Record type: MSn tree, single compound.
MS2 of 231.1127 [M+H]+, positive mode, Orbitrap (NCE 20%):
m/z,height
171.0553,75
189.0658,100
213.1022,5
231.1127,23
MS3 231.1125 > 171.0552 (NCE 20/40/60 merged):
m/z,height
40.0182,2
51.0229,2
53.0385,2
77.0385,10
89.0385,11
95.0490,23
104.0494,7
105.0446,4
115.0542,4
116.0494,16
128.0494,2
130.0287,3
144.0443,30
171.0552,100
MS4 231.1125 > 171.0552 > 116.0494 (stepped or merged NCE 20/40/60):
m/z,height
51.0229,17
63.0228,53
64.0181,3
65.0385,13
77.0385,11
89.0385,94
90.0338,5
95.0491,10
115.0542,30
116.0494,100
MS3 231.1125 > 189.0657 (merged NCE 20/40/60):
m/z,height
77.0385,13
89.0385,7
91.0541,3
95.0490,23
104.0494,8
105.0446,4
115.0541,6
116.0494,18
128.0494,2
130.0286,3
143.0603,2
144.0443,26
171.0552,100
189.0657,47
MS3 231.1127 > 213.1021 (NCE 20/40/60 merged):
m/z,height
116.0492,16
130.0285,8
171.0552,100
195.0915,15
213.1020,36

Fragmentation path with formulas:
C13H15N2O2+ -(C3H8O)-> C10H7N2O+ -(C2HNO)-> C8H6N+
C13H15N2O2+ -(C3H6)-> C10H9N2O2+
C13H15N2O2+ -(H2O)-> C13H13N2O+
formula	C13H14N2O2
smiles	c1ccc(-c2c(C(=O)O)cnn2C(C)C)cc1
